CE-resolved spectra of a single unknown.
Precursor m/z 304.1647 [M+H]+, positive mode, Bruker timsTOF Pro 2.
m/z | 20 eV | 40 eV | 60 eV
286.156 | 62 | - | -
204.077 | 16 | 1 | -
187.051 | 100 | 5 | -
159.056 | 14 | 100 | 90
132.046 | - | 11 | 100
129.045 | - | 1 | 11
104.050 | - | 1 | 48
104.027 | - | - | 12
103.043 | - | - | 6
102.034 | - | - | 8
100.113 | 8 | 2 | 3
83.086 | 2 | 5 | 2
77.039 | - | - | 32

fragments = 286.156 C16H20N3O2+; 204.077 C10H10N3O2+; 187.051 C10H7N2O2+; 159.056 C9H7N2O+; 129.045 C8H5N2+; 77.039 C6H5+
formula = C16H21N3O3
smiles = CC(C)(O)C(C)(C)NC(=O)Cn1ncc2ccccc2c1=O
